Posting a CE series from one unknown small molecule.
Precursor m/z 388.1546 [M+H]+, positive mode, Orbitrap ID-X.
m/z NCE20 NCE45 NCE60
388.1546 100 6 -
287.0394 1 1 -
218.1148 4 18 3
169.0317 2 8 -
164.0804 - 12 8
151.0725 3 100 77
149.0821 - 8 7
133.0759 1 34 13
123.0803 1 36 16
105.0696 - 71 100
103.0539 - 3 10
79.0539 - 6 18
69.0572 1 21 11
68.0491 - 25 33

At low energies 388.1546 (C17H22N7O2S+) dominates the spectrum; 105.0696 (C8H9+) does so at high energies.
{"fragments": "218.1148 C9H12N7+, 164.0804 C6H8N6+, 151.0725 C5H7N6+, 105.0696 C8H9+, 103.0539 C8H7+, 69.0572 C4H7N+, 68.0491 C4H6N+", "formula": "C17H21N7O2S", "smiles": "Cc1ccc(S(=O)(=O)N2CCN(c3ncnc4c3nnn4C)CC2)c(C)c1"}
